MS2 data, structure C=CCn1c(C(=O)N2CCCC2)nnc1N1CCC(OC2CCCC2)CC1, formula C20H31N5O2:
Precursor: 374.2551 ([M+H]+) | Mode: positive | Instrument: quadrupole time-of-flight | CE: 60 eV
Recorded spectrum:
DOMINANT (above 30% of base peak): [234.1354, 232.1209, 194.1044, 177.0780, 163.0622, 123.0309, 98.0606]
INTERMEDIATE (5-30%): [260.1515]
CCS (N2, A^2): 196.4
